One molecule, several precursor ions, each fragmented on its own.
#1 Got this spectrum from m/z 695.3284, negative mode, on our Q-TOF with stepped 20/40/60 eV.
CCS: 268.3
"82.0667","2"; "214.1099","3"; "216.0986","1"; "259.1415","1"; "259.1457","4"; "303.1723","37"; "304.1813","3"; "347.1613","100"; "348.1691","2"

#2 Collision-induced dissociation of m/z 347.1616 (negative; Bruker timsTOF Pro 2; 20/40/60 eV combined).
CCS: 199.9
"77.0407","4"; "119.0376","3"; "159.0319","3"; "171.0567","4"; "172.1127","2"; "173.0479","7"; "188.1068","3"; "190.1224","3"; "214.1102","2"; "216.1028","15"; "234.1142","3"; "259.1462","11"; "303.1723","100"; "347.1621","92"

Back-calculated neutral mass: 348.1678 from 695.3284 as [2M-H]-; 348.1689 from 347.1616 as [M-H]-.
What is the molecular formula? C18H24N2O5. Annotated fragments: from the [2M-H]- precursor, 347.1613 C18H23N2O5-, 303.1723 C17H23N2O3-, 259.1457 C15H19N2O2-. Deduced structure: CC(C)CC(NC(=O)c1ccc(C(=O)O)cc1)C(=O)N1CCOCC1. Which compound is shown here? 4-{[(2S)-4-methyl-1-(morpholin-4-yl)-1-oxopentan-2-yl]carbamoyl}benzoic acid.
